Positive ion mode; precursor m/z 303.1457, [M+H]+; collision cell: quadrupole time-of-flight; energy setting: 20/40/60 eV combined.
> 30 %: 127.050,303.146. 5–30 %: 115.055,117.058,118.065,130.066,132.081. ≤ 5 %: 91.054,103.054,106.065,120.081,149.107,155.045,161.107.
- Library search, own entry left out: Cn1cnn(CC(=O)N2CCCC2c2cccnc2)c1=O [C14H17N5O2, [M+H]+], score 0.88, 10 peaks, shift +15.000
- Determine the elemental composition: C15H18N4O3
- Parent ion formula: C15H19N4O3+
- Functional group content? amide, imide, urea, pyridine, pyrrolidine
- Structure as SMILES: CN1C(=O)CN(CC(=O)N2CCCC2c2cccnc2)C1=O
